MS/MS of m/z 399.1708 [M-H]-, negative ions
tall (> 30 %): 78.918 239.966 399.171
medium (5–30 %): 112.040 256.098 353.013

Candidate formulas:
C20H25ClN6O (+0.6 ppm), C25H24N2O3 (-1.5 ppm), C16H26FN6O3P (-1.8 ppm), C18H21FN8O2 (+2.3 ppm), C18H29N2O6P (+4.4 ppm); 55 CHNOPSFCl formulas within 5 ppm
Empirical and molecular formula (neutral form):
C25H24N2O3
SMILES:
CCN1C(=O)c2ccccc2Oc2ccc(C(=O)NCC(C)c3ccccc3)cc21
What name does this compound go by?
10-ETHYL-11-OXO-N-(2-PHENYLPROPYL)-10,11-DIHYDRODIBENZO[B,F][1,4]OXAZEPINE-8-CARBOXAMIDE
Which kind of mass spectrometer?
Orbitrap ID-X
Energy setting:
NCE 20%
